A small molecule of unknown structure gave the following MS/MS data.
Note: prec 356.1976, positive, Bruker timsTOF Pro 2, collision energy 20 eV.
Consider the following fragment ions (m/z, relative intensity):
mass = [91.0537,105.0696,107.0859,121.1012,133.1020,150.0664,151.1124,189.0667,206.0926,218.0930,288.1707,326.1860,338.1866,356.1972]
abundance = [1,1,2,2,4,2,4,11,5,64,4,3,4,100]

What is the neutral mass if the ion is [M+H]+? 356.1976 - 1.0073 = 355.1903 Da.
Got 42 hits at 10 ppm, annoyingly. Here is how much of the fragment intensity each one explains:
C13H25N9OS +0.1 ppm, 100%
C20H25N3O3 +2.1 ppm, 100%
C18H30NO4P -2.6 ppm, 100%
C19H30ClNO3 -3.1 ppm, 100%
C15H26ClN7O +4.5 ppm, 100%
Fragment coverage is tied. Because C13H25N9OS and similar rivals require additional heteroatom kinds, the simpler C20H25N3O3 is chosen (+2.1 ppm; RDBE 10).
Diagnostic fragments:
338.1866 C20H24N3O2+, loss of water (H2O)
288.1707 C16H22N3O2+, loss of C4H4O
218.0930 C11H12N3O2+, loss of C9H14O
206.0926 C10H12N3O2+, loss of C10H14O
189.0667 C10H9N2O2+, loss of C10H17NO
151.1124 C10H15O+, loss of C10H11N3O2
133.1020 C10H13+, loss of C10H13N3O3
Each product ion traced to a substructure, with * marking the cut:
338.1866 *CCC1(CC*)CN(C(=O)c2ccnc(NC(=O)C3CC3)c2)C1C1CC1
288.1707 *Nc1cc(C(=O)N2CC3(CCOCC3)C2C2CC2)ccn1
218.0930 *CN(*)C(=O)c1ccnc(NC(=O)C2CC2)c1
206.0926 *N(*)C(=O)c1ccnc(NC(=O)C2CC2)c1
The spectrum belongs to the C20H25N3O3 compound C(=O)(Nc1cc(C(=O)N2CC3(CCOCC3)C2C2CC2)ccn1)C1CC1.
